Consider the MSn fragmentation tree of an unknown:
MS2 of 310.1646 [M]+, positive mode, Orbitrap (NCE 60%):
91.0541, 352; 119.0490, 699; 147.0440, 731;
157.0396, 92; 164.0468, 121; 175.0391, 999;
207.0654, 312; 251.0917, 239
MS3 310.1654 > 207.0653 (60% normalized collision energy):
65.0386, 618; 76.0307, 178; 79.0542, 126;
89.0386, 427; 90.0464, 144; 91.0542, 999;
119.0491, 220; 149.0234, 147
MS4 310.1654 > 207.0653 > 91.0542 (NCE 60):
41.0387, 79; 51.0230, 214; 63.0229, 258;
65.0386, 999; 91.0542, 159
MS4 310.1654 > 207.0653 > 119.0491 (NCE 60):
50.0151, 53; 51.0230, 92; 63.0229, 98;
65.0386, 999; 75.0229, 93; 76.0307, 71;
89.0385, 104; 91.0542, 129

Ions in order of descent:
C16H24NO5+ -(C5H13NO)-> C11H11O4+ -(C4H4O4)-> C7H7+
C16H24NO5+ -(C5H13NO)-> C11H11O4+ -(C3H4O3)-> C8H7O+
{"formula": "C16H24NO5+", "class": "Phenylpropanoids and polyketides > Cinnamic acids and derivatives > Hydroxycinnamic acids and derivatives", "smiles": "COc1cc(C=CC(=O)OCC[N+](C)(C)C)cc(OC)c1O", "name": "sinapine iodide"}
